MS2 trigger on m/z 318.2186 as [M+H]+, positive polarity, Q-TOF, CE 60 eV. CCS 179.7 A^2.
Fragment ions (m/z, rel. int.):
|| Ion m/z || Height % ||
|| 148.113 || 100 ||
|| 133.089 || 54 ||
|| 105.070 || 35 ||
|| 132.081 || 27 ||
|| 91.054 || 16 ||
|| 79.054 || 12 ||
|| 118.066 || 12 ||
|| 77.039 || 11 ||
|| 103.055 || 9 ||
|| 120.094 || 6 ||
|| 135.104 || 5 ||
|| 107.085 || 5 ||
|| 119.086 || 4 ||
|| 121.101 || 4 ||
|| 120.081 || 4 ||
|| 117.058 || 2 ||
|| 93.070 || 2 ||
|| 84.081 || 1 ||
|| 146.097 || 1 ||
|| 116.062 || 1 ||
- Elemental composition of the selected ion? C18H28N3O2+
- Annotated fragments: 148.113 C10H14N+; 133.089 C9H11N+; 105.070 C8H9+
- How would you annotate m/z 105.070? C8H9+
- Key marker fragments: 77.039 = phenyl
- Which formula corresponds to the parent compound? C18H27N3O2
- Compound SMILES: CC(=O)N1CCC(NC(=O)CN(C)c2cc(C)cc(C)c2)CC1
- Proper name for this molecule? N-(1-acetylpiperidin-4-yl)-2-[(3,5-dimethylphenyl)(methyl)amino]acetamide
